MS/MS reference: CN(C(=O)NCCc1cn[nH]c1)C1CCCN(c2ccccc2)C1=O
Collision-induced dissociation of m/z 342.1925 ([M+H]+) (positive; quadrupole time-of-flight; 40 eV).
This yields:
strong (>30%): 95.0611 155.0820
medium (5-30%): 84.0817 112.0763 113.0352 207.0877 249.1353
